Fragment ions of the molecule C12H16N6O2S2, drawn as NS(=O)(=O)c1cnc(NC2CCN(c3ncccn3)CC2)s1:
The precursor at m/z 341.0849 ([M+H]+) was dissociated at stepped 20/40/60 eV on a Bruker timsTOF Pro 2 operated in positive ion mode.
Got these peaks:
79.0291:13[C4H3N2+] 81.0449:4[C4H5N2+] 106.0403:4[C5H4N3+] 108.0560:90[C5H6N3+] 134.0718:53[C7H8N3+] 160.0876:5[C9H10N3+] 162.1035:100[C9H12N3+] 260.0970:12[C12H14N5S+] 262.1125:4[C12H16N5S+] 263.1402:8 276.0918:6 341.0854:32[C12H17N6O2S2+]
